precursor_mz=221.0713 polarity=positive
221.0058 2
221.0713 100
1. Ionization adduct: [M+H]+
2. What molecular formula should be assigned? C14H8N2O
3. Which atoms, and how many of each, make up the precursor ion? C14H9N2O+
4. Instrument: Orbitrap ID-X
5. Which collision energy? NCE 20%
